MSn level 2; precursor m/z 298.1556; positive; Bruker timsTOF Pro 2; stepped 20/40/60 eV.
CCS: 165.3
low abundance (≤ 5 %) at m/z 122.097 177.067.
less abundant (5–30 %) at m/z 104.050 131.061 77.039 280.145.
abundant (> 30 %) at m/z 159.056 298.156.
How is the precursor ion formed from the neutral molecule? [M+H-H2O]+
Formula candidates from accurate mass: C17H21N3O3 (+1.9 ppm), C15H26NO4P (-3.4 ppm), C9H26ClN7OS (-6.1 ppm), C13H27ClFNO4 (-7.5 ppm), C12H27F2N3S2 (-8.1 ppm); 34 CHNOPSFCl formulas within 10 ppm
Formula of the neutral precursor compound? C17H21N3O3
Which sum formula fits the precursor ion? C17H20N3O2+
Which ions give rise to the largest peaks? 159.056 C9H7N2O+, 131.061 C8H7N2+, 104.050 C7H6N+
Translate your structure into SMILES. Cc1c(C(=O)NCc2cccc(O)c2)cnn1C1CCOCC1
Substance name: N-[(3-hydroxyphenyl)methyl]-5-methyl-1-(oxan-4-yl)-1H-pyrazole-4-carboxamide
